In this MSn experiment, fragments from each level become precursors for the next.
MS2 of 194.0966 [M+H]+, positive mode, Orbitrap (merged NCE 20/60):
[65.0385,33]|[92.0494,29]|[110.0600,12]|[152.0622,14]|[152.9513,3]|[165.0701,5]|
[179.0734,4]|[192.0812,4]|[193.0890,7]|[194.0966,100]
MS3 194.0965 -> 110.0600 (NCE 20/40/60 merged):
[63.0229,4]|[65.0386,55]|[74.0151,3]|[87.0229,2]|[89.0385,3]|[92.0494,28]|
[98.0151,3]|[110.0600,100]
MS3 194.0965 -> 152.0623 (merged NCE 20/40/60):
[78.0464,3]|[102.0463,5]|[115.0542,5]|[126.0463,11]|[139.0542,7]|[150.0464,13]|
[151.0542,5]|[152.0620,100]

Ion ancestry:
C14H12N+ -(C2H4N)-> C12H8+
Q: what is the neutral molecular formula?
C14H11N
Compound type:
Pyridines and derivatives / Methylpyridines
Any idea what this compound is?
MPEP
Best-matching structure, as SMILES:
Cc1cccc(C#Cc2ccccc2)n1
